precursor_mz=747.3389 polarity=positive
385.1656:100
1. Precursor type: [2M+Na]+
2. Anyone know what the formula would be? C21H22N4O2
3. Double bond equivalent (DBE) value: 13
4. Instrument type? Bruker timsTOF Pro 2
5. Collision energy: 20 eV
6. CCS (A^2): 274.9
